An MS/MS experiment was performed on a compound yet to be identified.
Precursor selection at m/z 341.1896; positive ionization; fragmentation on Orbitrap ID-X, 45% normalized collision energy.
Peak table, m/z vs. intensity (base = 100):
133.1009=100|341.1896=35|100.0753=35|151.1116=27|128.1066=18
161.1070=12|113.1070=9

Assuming [M+H]+, what neutral mass results? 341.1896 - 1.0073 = 340.1823 Da.
Elemental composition C17H28N2O3S (+0.8 ppm, RDBE 5), picked from 21 formulas within 5 ppm.
Taking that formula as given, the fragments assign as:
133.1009 C10H13+, loss of C7H16N2O3S
128.1066 C7H14NO+, loss of C10H15NO2S
113.1070 C6H13N2+, loss of C11H16O3S
100.0753 C5H10NO+, loss of C12H19NO2S; methylene-morpholinium
Annotated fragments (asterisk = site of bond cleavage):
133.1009 *c1c(C)c(C)cc(C)c1C
128.1066 *CCCN1CCOCC1
100.0753 *CN1CCOCC1
Solution: 2,3,5,6-tetramethyl-N-(3-morpholin-4-ylpropyl)benzenesulfonamide (C17H28N2O3S), SMILES Cc1cc(C)c(C)c(S(=O)(=O)NCCCN2CCOCC2)c1C.
